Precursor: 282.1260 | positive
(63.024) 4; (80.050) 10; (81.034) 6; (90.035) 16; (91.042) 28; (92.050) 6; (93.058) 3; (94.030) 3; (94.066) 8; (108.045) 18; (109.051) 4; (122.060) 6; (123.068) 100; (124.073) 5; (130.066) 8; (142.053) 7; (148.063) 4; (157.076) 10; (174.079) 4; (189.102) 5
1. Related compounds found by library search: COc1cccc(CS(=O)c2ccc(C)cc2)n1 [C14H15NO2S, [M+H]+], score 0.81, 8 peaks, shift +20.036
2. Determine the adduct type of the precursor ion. [M+H]+
3. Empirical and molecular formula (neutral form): C13H16FN3O3
4. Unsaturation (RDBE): 7
5. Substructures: amide, methoxy, pyridine, pyrrolidine
6. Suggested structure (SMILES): C1C(F)CC(C(N)=O)N1C(=O)c1cc(C)nc(OC)c1
7. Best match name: (2S,4R)-4-fluoro-1-(2-methoxy-6-methylpyridine-4-carbonyl)pyrrolidine-2-carboxamide
8. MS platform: Bruker timsTOF Pro 2
9. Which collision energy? 60 eV
